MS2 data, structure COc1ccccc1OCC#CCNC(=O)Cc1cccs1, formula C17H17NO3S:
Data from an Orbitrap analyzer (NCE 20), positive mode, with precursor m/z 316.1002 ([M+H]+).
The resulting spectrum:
#m/e	relative abundance	assignment
68.049	333	C4H6N+
97.010	111	C5H5S+
143.049	33	C10H7O+
160.075	28	C10H10NO+
175.075	141	C11H11O2+
192.048	999	C10H10NOS+
192.102	38	C11H14NO2+
193.055	41	C10H11NOS+
